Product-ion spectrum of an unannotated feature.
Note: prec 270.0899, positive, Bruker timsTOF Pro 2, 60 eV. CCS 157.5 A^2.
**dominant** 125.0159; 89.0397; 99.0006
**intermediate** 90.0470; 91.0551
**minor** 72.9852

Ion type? [M+H]+. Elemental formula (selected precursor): C13H17ClNO3+. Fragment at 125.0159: C7H6Cl+. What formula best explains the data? C13H16ClNO3. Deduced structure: COc1ccc(Cl)cc1CN1CCCC1C(=O)O.
